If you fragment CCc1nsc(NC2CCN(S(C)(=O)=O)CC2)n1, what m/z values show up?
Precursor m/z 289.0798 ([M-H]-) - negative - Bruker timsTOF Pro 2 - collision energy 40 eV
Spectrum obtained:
[78.9858, 6] = CH3O2S-
[124.0885, 100]
[202.0658, 28]
[211.1024, 4] = C9H15N4S-
